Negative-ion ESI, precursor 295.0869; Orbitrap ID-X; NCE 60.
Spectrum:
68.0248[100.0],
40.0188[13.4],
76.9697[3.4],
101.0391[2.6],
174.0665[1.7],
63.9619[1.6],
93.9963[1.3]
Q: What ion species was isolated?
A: [M-H]-
Q: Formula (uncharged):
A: C12H16N4O3S
Q: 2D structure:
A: CS(=O)(=O)NCCn1cc(C(O)c2ccccc2)nn1
